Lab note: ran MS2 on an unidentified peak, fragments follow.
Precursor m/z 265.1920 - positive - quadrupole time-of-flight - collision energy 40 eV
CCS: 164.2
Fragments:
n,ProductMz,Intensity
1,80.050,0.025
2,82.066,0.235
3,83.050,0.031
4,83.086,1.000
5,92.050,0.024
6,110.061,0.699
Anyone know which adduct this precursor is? [M+H]+
What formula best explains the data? C15H24N2O2
SMILES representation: CN(C)C(CNC(=O)C1CCCCC1)c1ccco1
